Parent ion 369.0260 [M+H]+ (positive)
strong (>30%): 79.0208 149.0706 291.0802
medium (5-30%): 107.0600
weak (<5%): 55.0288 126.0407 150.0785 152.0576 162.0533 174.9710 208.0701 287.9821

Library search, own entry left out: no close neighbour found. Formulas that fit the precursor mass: C13H10Cl2N6O3 (-1.1 ppm), C9H17ClO11S (+1.9 ppm), C11H8N6O7S (+3.3 ppm), C9H11ClF2N8S2 (-4.7 ppm); 94 CHNOPSFCl formulas within 5 ppm. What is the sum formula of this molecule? C13H10Cl2N6O3. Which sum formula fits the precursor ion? C13H11Cl2N6O3+. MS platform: Orbitrap ID-X. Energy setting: 20% (normalized).
